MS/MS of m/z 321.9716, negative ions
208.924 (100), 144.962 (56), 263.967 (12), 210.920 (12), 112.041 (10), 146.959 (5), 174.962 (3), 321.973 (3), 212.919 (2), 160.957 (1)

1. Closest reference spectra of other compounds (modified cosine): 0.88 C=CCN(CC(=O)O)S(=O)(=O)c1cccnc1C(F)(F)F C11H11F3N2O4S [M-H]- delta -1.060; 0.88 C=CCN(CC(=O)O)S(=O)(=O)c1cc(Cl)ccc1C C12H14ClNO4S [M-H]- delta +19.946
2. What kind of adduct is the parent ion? [M-H]-
3. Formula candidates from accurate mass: C9H3FN7O2PS (-0.6 ppm), C11H11Cl2NO4S (+0.9 ppm), C10ClF2N7O2 (+5.8 ppm), C11H5ClF3NO5 (-6.1 ppm), C13H7FNO4PS (-8.9 ppm); 76 CHNOPSFCl formulas within 10 ppm
4. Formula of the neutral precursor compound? C11H11Cl2NO4S
5. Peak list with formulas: 263.967 C9H8Cl2NO2S-; 208.924 C6H3Cl2O2S-; 174.962 C6H4ClO2S-; 144.962 C6H3Cl2-; 112.041 C5H6NO2-
6. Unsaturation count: 6
7. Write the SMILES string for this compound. C=CCN(CC(=O)O)S(=O)(=O)c1cccc(Cl)c1Cl
8. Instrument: Bruker timsTOF Pro 2
9. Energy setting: 20 eV
10. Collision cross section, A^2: 164.8
